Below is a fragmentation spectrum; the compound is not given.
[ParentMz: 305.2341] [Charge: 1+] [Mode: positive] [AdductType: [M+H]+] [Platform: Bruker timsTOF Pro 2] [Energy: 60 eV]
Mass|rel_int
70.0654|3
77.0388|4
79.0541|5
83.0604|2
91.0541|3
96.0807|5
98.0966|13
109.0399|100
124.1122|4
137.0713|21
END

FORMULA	C17H28N4O
SMILES	C(C)n1nc(C)cc1C(=O)N1CCCC1C1CCCN1CC
NAME	1-ethyl-1'-(1-ethyl-3-methyl-1H-pyrazole-5-carbonyl)-2,2'-bipyrrolidine
